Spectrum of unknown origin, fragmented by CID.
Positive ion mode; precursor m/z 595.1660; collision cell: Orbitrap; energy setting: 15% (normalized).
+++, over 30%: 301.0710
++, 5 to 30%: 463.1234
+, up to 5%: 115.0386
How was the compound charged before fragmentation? [M+H]+
Write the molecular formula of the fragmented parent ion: C27H31O15+
Best-fit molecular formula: C27H30O15
Superclass/class: Phenylpropanoids and polyketides > Isoflavonoids
Pathway/superclass/class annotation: Shikimates and Phenylpropanoids; Isoflavonoids
Give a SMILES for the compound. COc1c(OC2OC(COC3OCC(O)C(O)C3O)C(O)C(O)C2O)cc2occ(-c3ccc(O)cc3)c(=O)c2c1O
What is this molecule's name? Tectorigenin 7-O-xylosylglucoside
What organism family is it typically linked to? Fabaceae
